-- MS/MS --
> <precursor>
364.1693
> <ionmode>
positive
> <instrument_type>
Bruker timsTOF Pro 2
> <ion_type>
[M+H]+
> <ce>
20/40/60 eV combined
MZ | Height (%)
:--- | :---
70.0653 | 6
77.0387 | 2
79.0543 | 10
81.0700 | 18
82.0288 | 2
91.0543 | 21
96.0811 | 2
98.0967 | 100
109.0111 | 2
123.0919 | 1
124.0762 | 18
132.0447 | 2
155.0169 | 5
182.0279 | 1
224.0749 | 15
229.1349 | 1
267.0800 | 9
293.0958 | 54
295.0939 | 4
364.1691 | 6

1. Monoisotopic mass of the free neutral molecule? 363.1617
2. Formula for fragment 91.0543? C7H7+
3. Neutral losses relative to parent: C4H9N (pyrrolidine) to 293.0958
4. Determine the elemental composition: C18H25N3O3S
5. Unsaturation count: 8
6. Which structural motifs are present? sulfonamide; urea; benzene ring; piperidine; pyrrolidine
7. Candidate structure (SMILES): C1CCN(S(=O)(=O)c2ccccc2CNC(=O)N2CCCC3CC32)C1
8. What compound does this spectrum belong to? N-{[2-(pyrrolidine-1-sulfonyl)phenyl]methyl}-2-azabicyclo[4.1.0]heptane-2-carboxamide
